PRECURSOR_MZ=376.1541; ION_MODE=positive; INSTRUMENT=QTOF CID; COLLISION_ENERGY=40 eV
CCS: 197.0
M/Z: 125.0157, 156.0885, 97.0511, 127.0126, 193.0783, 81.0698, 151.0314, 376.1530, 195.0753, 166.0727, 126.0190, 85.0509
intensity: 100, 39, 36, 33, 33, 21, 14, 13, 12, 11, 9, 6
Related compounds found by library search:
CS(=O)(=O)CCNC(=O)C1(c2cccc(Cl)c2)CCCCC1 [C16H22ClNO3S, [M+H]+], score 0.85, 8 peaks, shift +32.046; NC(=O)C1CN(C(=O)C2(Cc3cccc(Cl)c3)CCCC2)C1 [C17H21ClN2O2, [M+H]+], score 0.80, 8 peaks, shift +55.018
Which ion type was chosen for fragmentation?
[M+H]+
Which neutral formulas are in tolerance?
C18H22ClN5O2 (+1.7 ppm), C12H26FN3O7S (-1.9 ppm), C24H22FNS (+3.0 ppm), C10H23F2N7O4S (-8.5 ppm); 89 CHNOPSFCl formulas within 10 ppm
Formula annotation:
C18H22ClN5O2
Major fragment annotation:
193.0783 C12H14Cl+; 156.0885 C5H10N5O+; 125.0157 C7H6Cl+; 97.0511 C3H5N4+; 81.0698 C6H9+
If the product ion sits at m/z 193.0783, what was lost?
C6H9N5O2
Functional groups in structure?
amide, benzene ring, aryl chloride
What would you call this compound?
1-(3-chlorophenyl)-N-{1-[(methylcarbamoyl)methyl]-1H-1,2,4-triazol-3-yl}cyclohexane-1-carboxamide
Structure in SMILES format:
CNC(=O)Cn1cnc(NC(=O)C2(c3cccc(Cl)c3)CCCCC2)n1
